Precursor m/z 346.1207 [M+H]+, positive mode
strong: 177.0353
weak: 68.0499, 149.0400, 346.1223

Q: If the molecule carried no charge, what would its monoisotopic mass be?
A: 345.1125
Q: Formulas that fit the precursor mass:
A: C10H22ClFN5O3P (+0.4 ppm), C16H21ClFNO4 (-2.6 ppm), C17H16FN3O4 (+2.7 ppm), C11H25FN3O2PS2 (+7.1 ppm); 76 CHNOPSFCl formulas within 10 ppm
Q: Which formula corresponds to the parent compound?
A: C17H16FN3O4
Q: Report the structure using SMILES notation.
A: Cc1noc(C2CC(O)CN2C(=O)C2=Cc3cc(F)ccc3OC2)n1
Q: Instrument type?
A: Bruker timsTOF Pro 2
Q: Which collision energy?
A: 20 eV
Q: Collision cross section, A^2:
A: 180.7
